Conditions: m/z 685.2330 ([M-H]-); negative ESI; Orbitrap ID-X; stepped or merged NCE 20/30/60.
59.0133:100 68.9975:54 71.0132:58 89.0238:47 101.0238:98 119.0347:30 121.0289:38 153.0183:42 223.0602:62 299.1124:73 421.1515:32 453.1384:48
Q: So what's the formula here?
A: C31H42O17
Q: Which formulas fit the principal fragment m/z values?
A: 299.1124 C14H19O7-; 101.0238 C4H5O3-; 59.0133 C2H3O2-
Q: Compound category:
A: Saccharolipids
Q: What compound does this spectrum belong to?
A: Nuezhenide
Q: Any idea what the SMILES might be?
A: CC=C1C(OC2OC(CO)C(O)C(O)C2O)OC=C(C(=O)OC)C1CC(=O)OCC1OC(OCCc2ccc(O)cc2)C(O)C(O)C1O
Q: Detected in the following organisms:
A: Ligustrum lucidum, Ligustrum japonicum, Syringa vulgaris and others
